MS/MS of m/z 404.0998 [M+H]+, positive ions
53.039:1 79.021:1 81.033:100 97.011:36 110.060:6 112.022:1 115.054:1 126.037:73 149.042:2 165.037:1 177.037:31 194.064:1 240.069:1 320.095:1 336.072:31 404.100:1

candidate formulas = C19H21Cl2F2NO2 (+1.9 ppm), C18H24ClFNO2PS (-3.1 ppm), C20H21NO4S2 (+3.3 ppm), C13H21F3N3O4PS (-4.3 ppm), C11H19ClFN5O8 (+4.7 ppm); 95 CHNOPSFCl formulas within 5 ppm
formula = C20H21NO4S2
groups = amide; sulfone; benzene ring; furan; thiophene
smiles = CS(=O)(=O)c1ccc(CCC(=O)N(Cc2ccsc2)Cc2ccco2)cc1
instrument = Orbitrap ID-X
collision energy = 20% (normalized)
